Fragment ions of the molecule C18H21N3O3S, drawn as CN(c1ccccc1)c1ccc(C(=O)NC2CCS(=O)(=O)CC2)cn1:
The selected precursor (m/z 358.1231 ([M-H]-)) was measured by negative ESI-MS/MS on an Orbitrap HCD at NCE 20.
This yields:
214.098, 9 [C12H12N3O-]
262.145, 3
294.161, 2 [C18H20N3O-]
358.124, 100 [C18H20N3O3S-]
